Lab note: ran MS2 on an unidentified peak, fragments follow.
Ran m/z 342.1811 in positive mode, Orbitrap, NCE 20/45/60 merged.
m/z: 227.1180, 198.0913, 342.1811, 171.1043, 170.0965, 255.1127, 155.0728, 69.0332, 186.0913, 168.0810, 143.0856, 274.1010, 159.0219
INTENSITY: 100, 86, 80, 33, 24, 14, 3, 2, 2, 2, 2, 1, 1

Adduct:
[M+H]+
Proposed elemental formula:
C19H23N3O3
Compound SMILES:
CCc1nc2ccccc2c(C(=O)NCC(=O)N2CCOCC2)c1C
